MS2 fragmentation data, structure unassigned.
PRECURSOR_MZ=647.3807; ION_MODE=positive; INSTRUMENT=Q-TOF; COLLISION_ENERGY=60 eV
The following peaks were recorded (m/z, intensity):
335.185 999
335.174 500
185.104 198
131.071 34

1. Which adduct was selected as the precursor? [2M+Na]+
2. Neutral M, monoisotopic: 312.1950
3. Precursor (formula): C36H48N8NaO2+
4. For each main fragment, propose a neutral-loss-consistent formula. 335.185 C18H24N4NaO+, 131.071 C7H10NNa+
5. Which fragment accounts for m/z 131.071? C7H10NNa+
6. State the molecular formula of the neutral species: C18H24N4O
7. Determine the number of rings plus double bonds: 9
8. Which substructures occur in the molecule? amide; pyridine; pyrazole
9. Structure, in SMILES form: c1cc2c(nc1CNC(=O)C(C)n1nc(C)cc1C)CCCC2
